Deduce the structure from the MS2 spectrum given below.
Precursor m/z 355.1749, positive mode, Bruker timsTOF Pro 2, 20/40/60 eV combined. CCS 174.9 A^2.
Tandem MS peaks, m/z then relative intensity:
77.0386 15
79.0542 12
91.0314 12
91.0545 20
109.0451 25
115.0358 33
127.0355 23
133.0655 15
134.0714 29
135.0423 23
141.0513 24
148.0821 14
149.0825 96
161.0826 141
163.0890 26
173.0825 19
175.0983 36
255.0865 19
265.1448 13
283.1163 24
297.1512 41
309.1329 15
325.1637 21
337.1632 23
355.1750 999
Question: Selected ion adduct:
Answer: [M+H]+
Question: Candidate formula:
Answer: C17H21F3N4O
Question: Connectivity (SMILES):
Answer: Cc1nnc(N2CCC(C(F)(F)F)C3(CCOCC3)C2)c(C#N)c1C
